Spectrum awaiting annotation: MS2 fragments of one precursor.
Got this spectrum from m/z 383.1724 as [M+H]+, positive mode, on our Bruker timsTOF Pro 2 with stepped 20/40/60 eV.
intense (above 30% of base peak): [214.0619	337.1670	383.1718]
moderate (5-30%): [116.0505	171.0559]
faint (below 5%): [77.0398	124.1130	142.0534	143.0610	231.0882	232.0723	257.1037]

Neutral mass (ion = [M+H]+): 383.1724 - 1.0073 = 382.1651 Da.
10 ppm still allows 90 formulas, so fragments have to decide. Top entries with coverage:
C13H22N10O2S +0.9 ppm, 100%
C18H27N2O5P -1.7 ppm, 100%
C18H27FN4S2 -2.6 ppm, 100%
C20H22N4O4 +2.7 ppm, 100%
C18H19FN8O -3.8 ppm, 100%
Coverage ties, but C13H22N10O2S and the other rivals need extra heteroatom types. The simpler C20H22N4O4 is right (+2.7 ppm; RDBE 12).
Consistent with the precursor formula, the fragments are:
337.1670 C19H21N4O2+, loss of formic acid (or H2O + CO) (CH2O2)
231.0882 C11H11N4O2+, loss of C9H12O2
214.0619 C11H8N3O2+, loss of C9H15NO2
171.0559 C10H7N2O+, loss of C10H16N2O3
143.0610 C9H7N2+, loss of C11H16N2O4
142.0534 C9H6N2+, loss of C11H17N2O4
124.1130 C8H14N+, loss of C12H9N3O4
Bond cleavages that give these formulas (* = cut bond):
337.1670 *C1CC2CCCCC2N1C(=O)c1cc(C(N)=O)n(-c2ccccc2)n1
231.0882 *N(*)C(=O)c1cc(C(N)=O)n(-c2ccccc2)n1
214.0619 *C(=O)c1cc(C(N)=O)n(-c2ccccc2)n1
143.0610 *c1cc(*)n(-c2ccccc2)n1
Structure: NC(=O)c1cc(C(=O)N2C(C(=O)O)CC3CCCCC32)nn1-c1ccccc1 (C20H22N4O4).
